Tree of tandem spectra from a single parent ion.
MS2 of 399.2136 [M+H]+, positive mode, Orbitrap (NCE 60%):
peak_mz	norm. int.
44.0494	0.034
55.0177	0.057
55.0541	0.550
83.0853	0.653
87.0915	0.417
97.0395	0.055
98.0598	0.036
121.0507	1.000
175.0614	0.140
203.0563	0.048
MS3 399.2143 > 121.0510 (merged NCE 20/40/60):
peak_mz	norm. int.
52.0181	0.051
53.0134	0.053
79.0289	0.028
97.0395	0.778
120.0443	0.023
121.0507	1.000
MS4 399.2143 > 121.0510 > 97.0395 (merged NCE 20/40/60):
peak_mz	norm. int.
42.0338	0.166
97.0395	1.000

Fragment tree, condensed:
C20H27N6O3+ -(C15H22N2O3)-> C5H5N4+
Formula: C20H26N6O3
Smiles: c1(CCC(=O)N2CCN(C(=O)C3CCCCC3)CC2)nc(-c2ncccn2)no1
